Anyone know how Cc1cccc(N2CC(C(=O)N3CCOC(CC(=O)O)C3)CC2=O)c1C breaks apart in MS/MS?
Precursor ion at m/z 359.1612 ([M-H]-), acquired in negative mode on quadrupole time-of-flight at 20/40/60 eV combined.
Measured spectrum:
359.160,999
232.098,666
214.087,526
188.108,134
170.097,75
120.082,48
99.008,41
202.088,37
144.067,31
142.051,21
130.067,20
CCS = 199.3
